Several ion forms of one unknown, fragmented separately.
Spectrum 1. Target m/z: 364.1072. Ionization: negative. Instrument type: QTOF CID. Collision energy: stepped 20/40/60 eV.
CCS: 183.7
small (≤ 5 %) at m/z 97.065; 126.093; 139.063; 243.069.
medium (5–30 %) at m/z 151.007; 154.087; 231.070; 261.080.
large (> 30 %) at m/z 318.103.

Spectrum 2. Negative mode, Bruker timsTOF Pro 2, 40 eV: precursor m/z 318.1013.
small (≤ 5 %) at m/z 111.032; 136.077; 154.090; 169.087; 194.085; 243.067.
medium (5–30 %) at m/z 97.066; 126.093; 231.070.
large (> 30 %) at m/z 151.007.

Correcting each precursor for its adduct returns 319.1090 from 364.1072 as [M+HCOO]-; 319.1086 from 318.1013 as [M-H]-.
Formula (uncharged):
C16H18ClN3O2
Note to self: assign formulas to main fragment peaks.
from the [M-H]- precursor, 231.070 C13H12ClN2-; 151.007 C7H4ClN2-; 126.093 C7H12NO-; 97.066 C6H9O-
Propose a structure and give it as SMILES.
CNC(=O)C12CCOCC1CN(c1cc(Cl)ccc1C#N)C2
